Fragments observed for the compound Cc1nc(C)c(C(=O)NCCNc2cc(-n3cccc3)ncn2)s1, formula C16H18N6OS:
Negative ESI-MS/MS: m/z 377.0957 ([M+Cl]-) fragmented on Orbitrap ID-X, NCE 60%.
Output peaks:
Large, over 30% | 41.9980 [CNO-] / 70.9955
Medium, 5 to 30% | 112.0220 [C5H6NS-] / 159.0666
